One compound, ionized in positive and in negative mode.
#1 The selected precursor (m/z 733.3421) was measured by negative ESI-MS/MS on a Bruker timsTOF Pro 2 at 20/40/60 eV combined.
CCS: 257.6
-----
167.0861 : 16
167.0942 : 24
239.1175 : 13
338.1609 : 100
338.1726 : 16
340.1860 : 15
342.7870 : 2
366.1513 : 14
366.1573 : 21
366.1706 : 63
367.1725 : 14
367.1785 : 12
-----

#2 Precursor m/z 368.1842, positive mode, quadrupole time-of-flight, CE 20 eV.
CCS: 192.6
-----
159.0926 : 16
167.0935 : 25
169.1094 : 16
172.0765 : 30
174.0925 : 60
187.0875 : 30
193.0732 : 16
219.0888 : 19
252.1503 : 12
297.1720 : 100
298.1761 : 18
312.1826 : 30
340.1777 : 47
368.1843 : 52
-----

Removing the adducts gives 367.1747 from 733.3421 as [2M-H]-; 367.1769 from 368.1842 as [M+H]+.
Empirical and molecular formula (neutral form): C18H21N7O2. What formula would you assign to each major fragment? from the [2M-H]- precursor, 338.1726 C17H20N7O-, 167.0942 C7H11N4O-. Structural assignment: CCc1ccccc1-n1cc(C(=O)N2CCCC(c3nc(=O)[nH][nH]3)C2)nn1.
